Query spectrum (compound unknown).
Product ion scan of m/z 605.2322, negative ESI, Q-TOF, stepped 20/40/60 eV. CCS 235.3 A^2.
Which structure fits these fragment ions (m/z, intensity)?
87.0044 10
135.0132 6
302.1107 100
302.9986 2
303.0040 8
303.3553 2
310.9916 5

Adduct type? [2M-H]-
Neutral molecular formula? C13H16F3N3O2
Connectivity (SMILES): O=C(NCC1(C2(O)CCC2)CC1)c1cc(C(F)(F)F)n[nH]1
